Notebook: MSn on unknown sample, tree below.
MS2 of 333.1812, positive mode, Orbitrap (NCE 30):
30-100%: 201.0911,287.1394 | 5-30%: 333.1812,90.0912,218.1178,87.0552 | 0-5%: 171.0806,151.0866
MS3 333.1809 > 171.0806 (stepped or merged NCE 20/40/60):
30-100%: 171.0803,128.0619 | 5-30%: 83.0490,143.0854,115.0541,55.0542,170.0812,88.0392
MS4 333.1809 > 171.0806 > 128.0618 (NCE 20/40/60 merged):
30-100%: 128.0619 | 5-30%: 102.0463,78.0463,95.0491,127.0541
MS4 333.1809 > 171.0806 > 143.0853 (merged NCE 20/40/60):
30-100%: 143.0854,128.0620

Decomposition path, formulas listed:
C18H25N2O4+ -(C6H14N2O3)-> C12H11O+ -(C2H3O)-> C10H8+
C18H25N2O4+ -(C6H14N2O3)-> C12H11O+ -(CO)-> C11H11+
Precursor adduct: [M+H]+
Formula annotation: C18H24N2O4
Structure, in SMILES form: C12NC(=O)N(CCOCC)C3(CCCOC13)Oc1ccc(C)cc12
